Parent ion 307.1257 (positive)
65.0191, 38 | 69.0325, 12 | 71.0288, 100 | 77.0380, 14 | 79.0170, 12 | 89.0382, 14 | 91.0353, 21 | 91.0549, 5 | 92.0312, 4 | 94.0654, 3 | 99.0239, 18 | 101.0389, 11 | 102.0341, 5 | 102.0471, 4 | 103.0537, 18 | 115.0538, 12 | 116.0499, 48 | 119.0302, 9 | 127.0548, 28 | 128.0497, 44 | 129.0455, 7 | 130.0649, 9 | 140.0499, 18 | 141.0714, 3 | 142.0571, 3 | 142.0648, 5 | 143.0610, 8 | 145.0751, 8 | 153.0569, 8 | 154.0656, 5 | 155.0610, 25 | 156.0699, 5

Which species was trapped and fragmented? [M+H]+
Which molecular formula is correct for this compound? C16H16F2N2O2
Identify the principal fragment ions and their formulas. 128.0497 C9H6N+; 116.0499 C8H6N+; 71.0288 C4H4F+
Substructure-indicative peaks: 77.0380 = phenyl
Connectivity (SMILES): CC1C(C(=O)N2CCOC(c3cccc(C#N)c3)C2)C1(F)F
Instrument: Bruker timsTOF Pro 2
Energy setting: 60 eV
CCS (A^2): 171.1
